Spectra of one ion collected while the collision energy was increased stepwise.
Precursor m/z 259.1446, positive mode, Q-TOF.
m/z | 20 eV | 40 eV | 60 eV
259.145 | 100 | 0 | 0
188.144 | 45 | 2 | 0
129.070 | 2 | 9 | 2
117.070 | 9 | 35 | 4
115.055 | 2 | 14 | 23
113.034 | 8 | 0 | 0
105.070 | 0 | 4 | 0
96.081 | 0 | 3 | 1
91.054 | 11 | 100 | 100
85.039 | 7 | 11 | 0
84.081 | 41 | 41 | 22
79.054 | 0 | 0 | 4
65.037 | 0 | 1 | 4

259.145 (C15H19N2O2+) is most intense at low collision energy but is overtaken by 91.054 (C7H7+) at high collision energy.
{"adduct": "[M+H-NH3]+", "fragments": "188.144 C13H18N+; 117.070 C9H9+; 115.055 C9H7+; 91.054 C7H7+; 85.039 C3H5N2O+; 84.081 C5H10N+", "formula": "C15H21N3O2", "smiles": "NC(=O)NC(=O)CN1CCCC1CCc1ccccc1", "name": "{2-[2-(2-phenylethyl)pyrrolidin-1-yl]acetyl}urea"}
